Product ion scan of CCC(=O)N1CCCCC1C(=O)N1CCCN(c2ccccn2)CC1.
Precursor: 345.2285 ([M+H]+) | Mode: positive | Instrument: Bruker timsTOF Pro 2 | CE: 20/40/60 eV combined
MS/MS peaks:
- DOMINANT (>30%): 84.081 [C5H10N+], 140.108 [C8H14NO+], 168.103 [C9H14NO2+]
- INTERMEDIATE (5-30%): 345.229 [C19H29N4O2+]
Ion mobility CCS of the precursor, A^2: 175.1
